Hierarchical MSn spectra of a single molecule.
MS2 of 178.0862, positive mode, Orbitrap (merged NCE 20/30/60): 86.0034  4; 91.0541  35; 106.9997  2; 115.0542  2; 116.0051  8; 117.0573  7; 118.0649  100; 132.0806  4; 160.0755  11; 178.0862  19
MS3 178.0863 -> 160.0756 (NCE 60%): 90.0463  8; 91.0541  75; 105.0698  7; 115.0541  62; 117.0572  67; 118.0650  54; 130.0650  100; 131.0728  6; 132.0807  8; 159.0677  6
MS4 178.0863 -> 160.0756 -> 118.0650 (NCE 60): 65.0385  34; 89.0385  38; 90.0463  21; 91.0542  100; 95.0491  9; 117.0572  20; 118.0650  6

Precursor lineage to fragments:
C10H12NO2+ -(H2O)-> C10H10NO+ -(C2H2O)-> C8H8N+
- Selected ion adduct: [M+H]+
- Determine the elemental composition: C10H11NO2
- Elucidated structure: O=C(O)CC1CNc2ccccc21
